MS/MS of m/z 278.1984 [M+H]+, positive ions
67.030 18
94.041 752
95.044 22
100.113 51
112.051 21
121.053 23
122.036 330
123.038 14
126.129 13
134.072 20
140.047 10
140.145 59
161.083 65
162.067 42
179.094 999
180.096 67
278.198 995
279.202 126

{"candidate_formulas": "C11H24FN5O2 (-1.0 ppm), C12H28N3O2P (-2.9 ppm), C14H23N5O (+3.1 ppm), C13H28ClN3O (-3.5 ppm), C13H27NO5 (+7.9 ppm); 7 CHNOPSFCl formulas within 10 ppm", "formula": "C14H23N5O", "precursor_ion": "C14H24N5O+", "fragments": "179.094 C8H11N4O+; 161.083 C8H9N4+; 140.145 C9H18N+; 122.036 C5H4N3O+; 94.041 C4H4N3+", "smiles": "CC1CCCN(C(C)CNC(=O)c2nccnc2N)C1", "instrument": "Bruker timsTOF Pro 2", "collision_energy": "20/40/60 eV combined", "ccs": "165.7"}
